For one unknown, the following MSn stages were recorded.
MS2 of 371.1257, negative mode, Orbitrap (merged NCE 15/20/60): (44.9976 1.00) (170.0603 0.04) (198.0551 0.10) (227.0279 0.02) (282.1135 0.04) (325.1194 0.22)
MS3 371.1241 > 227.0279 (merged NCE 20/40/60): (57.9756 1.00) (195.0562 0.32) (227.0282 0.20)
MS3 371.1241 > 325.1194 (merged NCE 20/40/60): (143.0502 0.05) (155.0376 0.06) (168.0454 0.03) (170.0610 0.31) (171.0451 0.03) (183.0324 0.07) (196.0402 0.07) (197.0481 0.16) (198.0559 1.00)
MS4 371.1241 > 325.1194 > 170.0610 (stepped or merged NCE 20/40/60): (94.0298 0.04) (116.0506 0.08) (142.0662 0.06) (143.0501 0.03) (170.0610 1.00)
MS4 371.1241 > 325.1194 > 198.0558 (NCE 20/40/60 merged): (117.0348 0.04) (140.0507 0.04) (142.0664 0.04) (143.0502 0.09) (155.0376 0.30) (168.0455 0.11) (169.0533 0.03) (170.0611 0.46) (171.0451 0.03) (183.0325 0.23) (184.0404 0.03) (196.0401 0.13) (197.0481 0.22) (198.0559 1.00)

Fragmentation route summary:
C19H19N2O6- -(CH2O2)-> C18H17N2O4- -(C7H9NO3)-> C11H8NO-
C19H19N2O6- -(CH2O2)-> C18H17N2O4- -(C6H9NO2)-> C12H8NO2-
Adduct: [M+HCOO]-
Formula: C18H18N2O4
Smiles: c1cccc2c1oc(=O)c1cc(C(=O)NCC3CCCO3)n(C)c12
Name: 1-METHYL-4-OXO-N-[(OXOLAN-2-YL)METHYL]-1H,4H-CHROMENO[4,3-B]PYRROLE-2-CARBOXAMIDE
